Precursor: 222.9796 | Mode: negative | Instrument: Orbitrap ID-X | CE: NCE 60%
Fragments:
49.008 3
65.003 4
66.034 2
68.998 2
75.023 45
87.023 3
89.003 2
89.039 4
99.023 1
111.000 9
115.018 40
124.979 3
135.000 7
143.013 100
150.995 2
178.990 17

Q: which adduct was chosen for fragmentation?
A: [M-H]-
Q: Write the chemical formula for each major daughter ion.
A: 178.990 C9H4ClO2-, 143.013 C9H3O2-, 135.000 C8H4Cl-, 115.018 C8H3O-
Q: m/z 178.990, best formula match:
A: C9H4ClO2-
Q: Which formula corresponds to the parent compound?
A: C10H5ClO4
Q: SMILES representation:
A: O=C(O)c1cc(=O)c2cc(Cl)ccc2o1
